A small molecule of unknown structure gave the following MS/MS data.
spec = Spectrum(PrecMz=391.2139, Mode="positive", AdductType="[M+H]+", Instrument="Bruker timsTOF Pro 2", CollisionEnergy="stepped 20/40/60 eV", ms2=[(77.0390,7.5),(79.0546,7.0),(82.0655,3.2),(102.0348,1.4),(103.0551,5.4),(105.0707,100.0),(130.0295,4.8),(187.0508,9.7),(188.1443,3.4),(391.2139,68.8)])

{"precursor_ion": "C23H27N4O2+", "diagnostic_ions": "77.0390 = phenyl", "formula": "C23H26N4O2", "groups": "amide; tertiary amine; benzene ring; piperidine", "smiles": "Cc1noc(-c2ccccc2C(=O)NC2CCN(Cc3ccccc3C)CC2)n1", "name": "2-(3-methyl-1,2,4-oxadiazol-5-yl)-N-{1-[(2-methylphenyl)methyl]piperidin-4-yl}benzamide"}
